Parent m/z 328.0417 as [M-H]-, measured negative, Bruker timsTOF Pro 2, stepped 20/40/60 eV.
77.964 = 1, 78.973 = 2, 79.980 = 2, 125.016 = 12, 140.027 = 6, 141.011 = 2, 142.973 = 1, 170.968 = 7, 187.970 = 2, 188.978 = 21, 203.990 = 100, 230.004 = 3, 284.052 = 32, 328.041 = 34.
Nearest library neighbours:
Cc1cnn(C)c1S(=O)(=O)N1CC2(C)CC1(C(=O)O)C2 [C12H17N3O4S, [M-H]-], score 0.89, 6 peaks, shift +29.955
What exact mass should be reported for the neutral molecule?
329.0489
Candidate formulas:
C14H16ClNO4S (+0.4 ppm), C14H9FN5O2P (+3.6 ppm), C11H14ClF2NO6 (+3.7 ppm), C12H15N3O4S2 (-4.3 ppm); 87 CHNOPSFCl formulas within 10 ppm
Write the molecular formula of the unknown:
C14H16ClNO4S
Note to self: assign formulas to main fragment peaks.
284.052 C13H15ClNO2S-, 203.990 C7H7ClNO2S-, 188.978 C7H6ClO2S-, 170.968 C7H4ClOS-, 125.016 C7H6Cl-
What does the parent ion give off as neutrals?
CO2 (carbon dioxide) to 284.052
Enter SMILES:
Cc1cc(Cl)ccc1S(=O)(=O)N1CC2CC1(C(=O)O)C2C
